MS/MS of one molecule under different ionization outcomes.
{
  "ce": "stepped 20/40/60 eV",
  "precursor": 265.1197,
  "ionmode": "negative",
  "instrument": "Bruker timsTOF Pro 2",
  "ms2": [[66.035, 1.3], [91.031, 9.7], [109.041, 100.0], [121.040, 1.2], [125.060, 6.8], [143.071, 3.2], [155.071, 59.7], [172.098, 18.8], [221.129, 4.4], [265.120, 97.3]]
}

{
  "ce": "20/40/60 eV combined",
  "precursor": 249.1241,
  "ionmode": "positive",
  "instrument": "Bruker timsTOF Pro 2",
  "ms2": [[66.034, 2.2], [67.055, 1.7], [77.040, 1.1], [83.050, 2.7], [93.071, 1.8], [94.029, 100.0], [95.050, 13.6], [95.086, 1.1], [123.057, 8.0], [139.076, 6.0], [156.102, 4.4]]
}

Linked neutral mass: 266.1270 from 265.1197 as [M-H]-, 266.1274 from 249.1241 as [M+H-H2O]+
FORMULA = C13H18N2O4
FRAGMENTS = from the [M+H-H2O]+ precursor, 156.102 C8H14NO2+; 139.076 C8H11O2+; 123.057 C6H7N2O+; 95.050 C6H7O+; 94.029 C5H4NO+
SMILES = O=C(NCC(C(=O)O)C1CCOCC1)c1ccc[nH]1
NAME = 2-(oxan-4-yl)-3-[(1H-pyrrol-2-yl)formamido]propanoic acid
